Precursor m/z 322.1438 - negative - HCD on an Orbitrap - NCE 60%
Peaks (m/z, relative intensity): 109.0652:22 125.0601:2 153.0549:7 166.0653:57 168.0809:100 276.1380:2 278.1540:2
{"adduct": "[M-H]-", "formula": "C20H21NO3", "precursor_ion": "C20H20NO3-", "smiles": "O=C(O)C1CCCCC1C(=O)Nc1ccccc1-c1ccccc1", "name": "2-[([1,1'-biphenyl]-2-ylamino)carbonyl]cyclohexanecarboxylic acid"}
